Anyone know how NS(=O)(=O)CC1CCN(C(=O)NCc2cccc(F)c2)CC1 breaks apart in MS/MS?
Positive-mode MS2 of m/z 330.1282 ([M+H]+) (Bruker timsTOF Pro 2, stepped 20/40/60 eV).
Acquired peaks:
      M/Z Rel. Int.
-------------------
  81.0702         7
  82.0652         6
  98.0967        52
 109.0450        29
 162.0586        14
 179.0853       100
 205.0645        28
 330.1286        36
CCS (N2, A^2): 171.8
